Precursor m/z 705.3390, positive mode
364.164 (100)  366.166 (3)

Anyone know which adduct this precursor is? [2M+Na]+. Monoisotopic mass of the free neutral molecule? 341.1739. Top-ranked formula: C19H23N3O3. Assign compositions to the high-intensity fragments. 364.164 C19H23N3NaO3+. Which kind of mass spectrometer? Bruker timsTOF Pro 2. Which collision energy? 60 eV. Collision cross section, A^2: 245.3.
